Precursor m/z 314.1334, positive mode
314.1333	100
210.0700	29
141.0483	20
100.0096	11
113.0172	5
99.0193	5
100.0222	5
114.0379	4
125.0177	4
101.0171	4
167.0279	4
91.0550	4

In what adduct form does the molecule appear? [M+H]+
Identify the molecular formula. C17H19N3OS
Parent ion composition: C17H20N3OS+
Write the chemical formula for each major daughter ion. 210.0700 C9H12N3OS+; 141.0483 C6H9N2S+; 125.0177 C5H5N2S+; 113.0172 C4H5N2S+; 100.0096 C3H4N2S+
The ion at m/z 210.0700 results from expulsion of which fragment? C8H8
Characteristic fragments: 91.0550 = benzyl/tropylium
Molecular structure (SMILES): s1c(C(=O)NC2CC(c3ccccc3)C2)cnc1NC1CC1
MS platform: Bruker timsTOF Pro 2
Energy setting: stepped 20/40/60 eV
